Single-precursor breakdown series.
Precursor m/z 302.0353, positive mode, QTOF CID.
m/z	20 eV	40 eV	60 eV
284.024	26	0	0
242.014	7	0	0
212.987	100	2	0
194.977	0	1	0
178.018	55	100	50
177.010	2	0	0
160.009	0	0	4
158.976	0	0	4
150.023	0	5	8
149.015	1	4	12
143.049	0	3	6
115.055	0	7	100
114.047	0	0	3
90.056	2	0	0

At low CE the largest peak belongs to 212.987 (C10H7Cl2O+); by high CE, 115.055 (C9H7+) is largest.
Question: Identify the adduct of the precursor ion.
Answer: [M+H]+
Question: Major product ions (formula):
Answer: 284.024 C13H12Cl2NO2+; 212.987 C10H7Cl2O+; 149.015 C9H6Cl+; 115.055 C9H7+
Question: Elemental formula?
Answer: C13H13Cl2NO3
Question: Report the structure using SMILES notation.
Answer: O=C(O)CCNC(=O)C1CC1c1cccc(Cl)c1Cl
